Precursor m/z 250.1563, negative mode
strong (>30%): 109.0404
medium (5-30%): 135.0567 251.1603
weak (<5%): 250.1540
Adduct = [M-H]-
Candidate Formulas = C13H21N3O2 (+0.8 ppm), C8H22ClN7 (+4.2 ppm), C11H26NO3P (-5.8 ppm), C12H26ClNO2 (-6.5 ppm); 5 CHNOPSFCl formulas within 10 ppm
Formula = C13H21N3O2
Precursor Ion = C13H20N3O2-
Fragments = 135.0567 C7H7N2O-, 109.0404 C5H5N2O-
Smiles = CC1(C)COCCN1CCNC(=O)c1ccc[nH]1
Name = N-[2-(3,3-dimethylmorpholin-4-yl)ethyl]-1H-pyrrole-2-carboxamide
Instrument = Bruker timsTOF Pro 2
Collision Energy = 40 eV
Ccs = 162.9
